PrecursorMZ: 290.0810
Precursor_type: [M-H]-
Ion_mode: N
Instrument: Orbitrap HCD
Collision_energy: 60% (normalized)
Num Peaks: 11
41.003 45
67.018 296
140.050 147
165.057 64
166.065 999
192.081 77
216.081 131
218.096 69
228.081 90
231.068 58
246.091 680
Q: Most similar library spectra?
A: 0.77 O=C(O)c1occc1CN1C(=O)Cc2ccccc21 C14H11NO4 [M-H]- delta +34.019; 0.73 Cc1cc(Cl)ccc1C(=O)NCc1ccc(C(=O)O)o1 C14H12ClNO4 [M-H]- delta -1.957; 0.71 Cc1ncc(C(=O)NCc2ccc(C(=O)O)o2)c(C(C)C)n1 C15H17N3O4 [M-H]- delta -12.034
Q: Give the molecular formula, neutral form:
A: C18H13NO3
Q: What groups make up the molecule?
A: carboxylic acid; benzene ring; pyridine; furan
Q: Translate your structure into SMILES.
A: O=C(O)c1c2c(nc3ccccc13)C(=Cc1ccco1)CC2
